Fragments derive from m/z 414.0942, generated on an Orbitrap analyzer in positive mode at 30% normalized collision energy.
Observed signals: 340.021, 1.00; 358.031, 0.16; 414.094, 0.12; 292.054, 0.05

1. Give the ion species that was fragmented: [M+H]+
2. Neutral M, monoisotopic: 413.0868
3. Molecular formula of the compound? C20H19N3O3S2
4. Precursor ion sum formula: C20H20N3O3S2+
5. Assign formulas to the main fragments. 358.031 C16H12N3O3S2+, 340.021 C16H10N3O2S2+, 292.054 C16H10N3OS+
6. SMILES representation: CC(C)(C)S(=O)(=O)c1cc2c(Nc3ccc4scnc4c3)ccnc2cc1O
